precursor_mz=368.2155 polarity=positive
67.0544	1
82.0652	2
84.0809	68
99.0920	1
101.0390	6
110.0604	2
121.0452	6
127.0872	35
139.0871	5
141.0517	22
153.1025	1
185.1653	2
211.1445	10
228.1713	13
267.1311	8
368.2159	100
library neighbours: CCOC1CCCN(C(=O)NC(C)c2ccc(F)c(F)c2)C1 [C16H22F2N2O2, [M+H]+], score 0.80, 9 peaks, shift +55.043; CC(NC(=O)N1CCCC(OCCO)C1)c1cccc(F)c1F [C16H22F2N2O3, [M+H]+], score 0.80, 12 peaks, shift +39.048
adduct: [M+H]+
formula: C19H27F2N3O2
fragments: 267.1311 C14H17F2N2O+; 228.1713 C11H22N3O2+; 211.1445 C11H19N2O2+; 141.0517 C8H7F2+; 127.0872 C6H11N2O+; 121.0452 C8H6F+; 101.0390 C8H5+; 84.0809 C5H10N+
smiles: CC(NC(=O)N1CCCC(NC2CCOCC2)C1)c1ccc(F)cc1F
instrument: Bruker timsTOF Pro 2
collision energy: 20/40/60 eV combined
ccs: 184.7
